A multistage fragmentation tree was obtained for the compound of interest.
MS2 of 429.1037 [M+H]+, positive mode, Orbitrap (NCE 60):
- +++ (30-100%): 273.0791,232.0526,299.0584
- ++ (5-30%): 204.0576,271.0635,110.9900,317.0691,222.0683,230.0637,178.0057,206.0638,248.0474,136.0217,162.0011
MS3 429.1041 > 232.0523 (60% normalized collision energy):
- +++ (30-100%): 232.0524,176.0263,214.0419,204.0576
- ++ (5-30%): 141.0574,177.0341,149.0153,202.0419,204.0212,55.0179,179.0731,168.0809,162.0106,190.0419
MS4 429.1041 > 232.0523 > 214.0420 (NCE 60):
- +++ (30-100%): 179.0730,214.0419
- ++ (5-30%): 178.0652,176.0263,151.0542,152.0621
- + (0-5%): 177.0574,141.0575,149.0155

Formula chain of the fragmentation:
C22H22ClN2O3S+ -(C9H11NO2S)-> C13H11ClNO+ -(H2O)-> C13H9ClN+
{"formula": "C22H21ClN2O3S", "smiles": "CCOC(=O)C1=C(N)N(c2ccc(Cl)cc2)C2=C(C(=O)CCC2)C1c1cccs1"}
